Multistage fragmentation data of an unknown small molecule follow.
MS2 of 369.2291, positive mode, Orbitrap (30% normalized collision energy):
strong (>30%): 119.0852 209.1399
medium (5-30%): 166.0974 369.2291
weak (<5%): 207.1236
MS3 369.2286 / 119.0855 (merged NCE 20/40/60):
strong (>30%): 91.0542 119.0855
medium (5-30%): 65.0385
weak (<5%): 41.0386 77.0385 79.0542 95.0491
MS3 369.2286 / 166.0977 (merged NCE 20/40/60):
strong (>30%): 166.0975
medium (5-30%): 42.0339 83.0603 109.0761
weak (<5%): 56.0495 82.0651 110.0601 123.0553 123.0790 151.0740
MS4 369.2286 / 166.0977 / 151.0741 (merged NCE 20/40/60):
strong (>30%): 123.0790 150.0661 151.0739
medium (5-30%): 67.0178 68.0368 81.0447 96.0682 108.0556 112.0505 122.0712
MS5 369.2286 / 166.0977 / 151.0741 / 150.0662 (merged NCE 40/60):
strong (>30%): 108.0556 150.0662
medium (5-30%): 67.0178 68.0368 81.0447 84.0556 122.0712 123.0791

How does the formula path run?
C21H29N4O2+, minus C12H18N4O2 gives C9H11+
C21H29N4O2+, minus C13H17NO gives C8H12N3O+, minus CH3 gives C7H9N3O+, minus H gives C7H8N3O+
adduct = [M+H]+
formula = C21H28N4O2
smiles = COc1cc(C)nc(N2CCN(C(=O)CC(C)(C)c3ccccc3)CC2)n1
